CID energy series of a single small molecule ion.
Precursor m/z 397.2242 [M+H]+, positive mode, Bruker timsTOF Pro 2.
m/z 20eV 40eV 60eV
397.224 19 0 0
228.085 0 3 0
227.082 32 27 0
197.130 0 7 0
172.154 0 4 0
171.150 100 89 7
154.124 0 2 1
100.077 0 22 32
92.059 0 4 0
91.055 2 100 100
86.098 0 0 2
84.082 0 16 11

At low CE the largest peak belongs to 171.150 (C9H19N2O+); by high CE, 91.055 (C7H7+) is largest.
Fragments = 227.082 C13H11N2O2+, 171.150 C9H19N2O+, 100.077 C5H10NO+, 91.055 C7H7+, 84.082 C5H10N+
Formula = C22H28N4O3
Smiles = O=C(Nc1cccn(Cc2ccccc2)c1=O)N1CCC(CN2CCOCC2)C1
